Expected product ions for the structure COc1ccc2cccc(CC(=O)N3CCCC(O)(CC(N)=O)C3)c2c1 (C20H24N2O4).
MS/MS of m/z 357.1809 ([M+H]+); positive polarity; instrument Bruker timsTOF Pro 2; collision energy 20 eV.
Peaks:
#M/Z,RA,Ion
82.0651,3,C5H8N+
96.0810,8,C6H10N+
124.0760,9,C7H10NO+
141.1029,100,C7H13N2O+
142.0867,12,C7H12NO2+
159.1135,33,C7H15N2O2+
171.0809,13,C12H11O+
322.1433,31,C20H20NO3+
339.1704,33,C20H23N2O3+
357.1812,65,C20H25N2O4+
Collision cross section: 183.5
